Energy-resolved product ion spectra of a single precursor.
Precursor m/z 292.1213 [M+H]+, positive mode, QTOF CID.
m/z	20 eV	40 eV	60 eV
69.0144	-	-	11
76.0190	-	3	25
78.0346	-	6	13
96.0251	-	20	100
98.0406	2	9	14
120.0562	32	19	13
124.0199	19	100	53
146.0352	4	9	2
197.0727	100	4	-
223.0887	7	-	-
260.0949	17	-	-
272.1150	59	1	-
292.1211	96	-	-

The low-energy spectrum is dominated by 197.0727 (C9H10FN2O2+), the high-energy spectrum by 96.0251 (C5H3FN+).
1. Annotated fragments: 272.1150 C13H14N5O2+, 260.0949 C12H11FN5O+, 197.0727 C9H10FN2O2+, 124.0199 C6H3FNO+, 98.0406 C5H5FN+, 96.0251 C5H3FN+
2. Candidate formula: C13H14FN5O2
3. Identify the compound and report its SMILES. COC1CC(c2ncn[nH]2)N(C(=O)c2ccncc2F)C1
